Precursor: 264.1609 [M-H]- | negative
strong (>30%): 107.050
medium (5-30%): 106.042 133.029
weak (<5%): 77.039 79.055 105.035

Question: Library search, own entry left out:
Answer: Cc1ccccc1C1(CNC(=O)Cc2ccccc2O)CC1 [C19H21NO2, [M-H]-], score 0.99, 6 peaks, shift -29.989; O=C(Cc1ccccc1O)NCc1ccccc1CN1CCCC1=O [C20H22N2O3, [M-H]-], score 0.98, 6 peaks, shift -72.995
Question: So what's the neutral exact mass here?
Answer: 265.1678
Question: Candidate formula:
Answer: C15H23NO3
Question: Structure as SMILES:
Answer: CC(C)(C)CC(CO)NC(=O)Cc1ccccc1O
Question: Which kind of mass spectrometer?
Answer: Bruker timsTOF Pro 2
Question: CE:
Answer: 60 eV
Question: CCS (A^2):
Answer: 163.9
